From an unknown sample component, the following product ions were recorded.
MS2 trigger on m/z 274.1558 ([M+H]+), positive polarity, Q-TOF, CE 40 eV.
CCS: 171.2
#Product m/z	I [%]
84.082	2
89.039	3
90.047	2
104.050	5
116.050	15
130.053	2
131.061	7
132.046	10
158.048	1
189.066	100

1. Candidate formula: C15H19N3O2
2. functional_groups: alcohol, tertiary amine, benzene ring, piperidine
3. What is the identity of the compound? (3-{3-[(piperidin-1-yl)methyl]phenyl}-1,2,4-oxadiazol-5-yl)methanol
4. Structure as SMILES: C1CCCCN1Cc1cccc(-c2noc(CO)n2)c1
